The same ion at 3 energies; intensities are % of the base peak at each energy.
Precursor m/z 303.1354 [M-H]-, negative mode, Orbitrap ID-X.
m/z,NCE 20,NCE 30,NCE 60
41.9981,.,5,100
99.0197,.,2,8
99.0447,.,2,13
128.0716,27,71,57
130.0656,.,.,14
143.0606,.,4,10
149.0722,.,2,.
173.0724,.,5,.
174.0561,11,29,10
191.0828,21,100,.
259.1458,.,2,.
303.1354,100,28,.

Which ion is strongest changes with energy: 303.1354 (C16H19N2O4-) at the low end, 41.9981 (CNO-) at the high end.
Product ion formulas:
191.0828 C10H11N2O2-; 174.0561 C10H8NO2-; 130.0656 C9H8N-; 128.0716 C6H10NO2-; 99.0447 C5H7O2-; 41.9981 CNO-
Neutral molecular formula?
C16H20N2O4
Propose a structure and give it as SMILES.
Cc1cccc(C(=O)NCC(=O)NCC2(C(=O)O)CCC2)c1
